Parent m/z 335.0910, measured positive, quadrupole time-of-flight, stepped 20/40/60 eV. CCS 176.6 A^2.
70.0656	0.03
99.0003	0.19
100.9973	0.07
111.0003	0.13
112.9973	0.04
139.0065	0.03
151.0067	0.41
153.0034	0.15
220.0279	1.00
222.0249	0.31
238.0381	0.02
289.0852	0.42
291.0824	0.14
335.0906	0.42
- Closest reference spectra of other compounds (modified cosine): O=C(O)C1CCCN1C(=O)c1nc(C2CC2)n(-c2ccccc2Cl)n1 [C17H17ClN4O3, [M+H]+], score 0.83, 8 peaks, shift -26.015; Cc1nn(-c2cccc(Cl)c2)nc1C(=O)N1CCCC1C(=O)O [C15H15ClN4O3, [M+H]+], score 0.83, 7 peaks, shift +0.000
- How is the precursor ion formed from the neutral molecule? [M+H]+
- Formulas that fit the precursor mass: C15H15ClN4O3 (+1.4 ppm), C10H20F2N2O4S2 (+1.4 ppm), C14H15N4O4P (+1.9 ppm), C9H20Cl2N4O5 (+7.9 ppm); 99 CHNOPSFCl formulas within 10 ppm
- Predicted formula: C15H15ClN4O3
- Major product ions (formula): 289.0852 C14H14ClN4O+, 220.0279 C10H7ClN3O+, 111.0003 C6H4Cl+
- Any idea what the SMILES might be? Cc1nc(C(=O)N2CCCC2C(=O)O)nn1-c1ccc(Cl)cc1
- Name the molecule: 1-[1-(4-chlorophenyl)-5-methyl-1H-1,2,4-triazole-3-carbonyl]pyrrolidine-2-carboxylic acid
